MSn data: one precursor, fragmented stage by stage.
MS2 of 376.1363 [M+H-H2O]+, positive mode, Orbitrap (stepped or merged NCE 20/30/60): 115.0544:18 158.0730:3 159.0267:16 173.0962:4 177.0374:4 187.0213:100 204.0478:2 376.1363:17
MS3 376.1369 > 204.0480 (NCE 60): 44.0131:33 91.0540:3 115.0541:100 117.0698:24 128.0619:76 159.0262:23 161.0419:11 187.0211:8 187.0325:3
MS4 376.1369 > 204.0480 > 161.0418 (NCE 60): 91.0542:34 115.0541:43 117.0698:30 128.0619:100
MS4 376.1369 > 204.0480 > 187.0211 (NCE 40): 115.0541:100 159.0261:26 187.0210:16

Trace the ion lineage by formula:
C23H22NO2S+ -(C12H12O)-> C11H10NOS+ -(CHNO)-> C10H9S+
C23H22NO2S+ -(C12H12O)-> C11H10NOS+ -(H3N)-> C11H7OS+
{"formula": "C23H23NO3S", "smiles": "C(=O)(NCC1(O)CCCc2cc(OC)ccc21)c1ccc(-c2ccsc2)cc1"}
